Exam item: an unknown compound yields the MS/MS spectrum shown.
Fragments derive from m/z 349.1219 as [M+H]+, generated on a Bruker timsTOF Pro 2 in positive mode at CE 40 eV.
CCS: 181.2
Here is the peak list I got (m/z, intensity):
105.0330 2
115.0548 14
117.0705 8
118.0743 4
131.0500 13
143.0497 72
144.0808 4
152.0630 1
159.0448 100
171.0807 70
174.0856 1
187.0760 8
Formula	C17H20N2O4S
Smiles	O=S(=O)(NC1CC(=O)N(C)C1)c1ccc(OCC)c2ccccc12
